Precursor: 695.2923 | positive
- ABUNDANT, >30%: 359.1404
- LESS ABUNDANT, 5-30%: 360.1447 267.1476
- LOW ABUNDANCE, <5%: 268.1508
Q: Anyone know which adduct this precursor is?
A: [2M+Na]+
Q: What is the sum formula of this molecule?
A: C17H24N2O3S
Q: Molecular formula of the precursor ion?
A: C34H48N4NaO6S2+
Q: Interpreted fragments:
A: 267.1476 C15H20N2NaO+
Q: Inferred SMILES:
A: Cc1ccc(C2CCCCN2C(=O)CN2CCCS2(=O)=O)cc1
Q: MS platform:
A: Bruker timsTOF Pro 2
Q: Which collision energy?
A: 60 eV
Q: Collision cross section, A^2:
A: 258.0
